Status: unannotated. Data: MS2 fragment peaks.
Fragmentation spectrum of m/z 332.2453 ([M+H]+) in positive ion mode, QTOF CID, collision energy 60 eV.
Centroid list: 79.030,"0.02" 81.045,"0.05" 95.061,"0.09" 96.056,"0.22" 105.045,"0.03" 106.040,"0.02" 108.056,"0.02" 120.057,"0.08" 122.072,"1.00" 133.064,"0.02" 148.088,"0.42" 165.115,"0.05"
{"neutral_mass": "331.2372", "precursor_ion": "C18H30N5O+", "fragments": "148.088 C8H10N3+; 122.072 C6H8N3+; 96.056 C4H6N3+", "formula": "C18H29N5O", "rdbe": "7", "groups": "aniline nitrogen; urea; piperazine", "smiles": "CCCC1CCC(NC(=O)N2CCN(c3cccnn3)CC2)CC1"}
